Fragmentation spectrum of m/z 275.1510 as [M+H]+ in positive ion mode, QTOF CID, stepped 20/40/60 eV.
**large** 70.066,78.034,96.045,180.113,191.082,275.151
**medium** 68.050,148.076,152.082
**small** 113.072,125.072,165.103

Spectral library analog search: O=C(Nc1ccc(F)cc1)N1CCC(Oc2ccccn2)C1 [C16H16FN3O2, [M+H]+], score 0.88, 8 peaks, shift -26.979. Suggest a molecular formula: C14H18N4O2. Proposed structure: C1(Oc2ccccn2)CCN(C(=O)NCC(C)C#N)C1.
